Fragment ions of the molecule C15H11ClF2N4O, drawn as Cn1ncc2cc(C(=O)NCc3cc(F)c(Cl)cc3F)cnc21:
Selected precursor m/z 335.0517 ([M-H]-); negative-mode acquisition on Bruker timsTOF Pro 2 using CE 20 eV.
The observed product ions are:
315.046	100
153.986	94
335.053	48
272.040	40
288.036	38
287.041	11
313.030	7
146.982	6
260.040	5
295.039	5
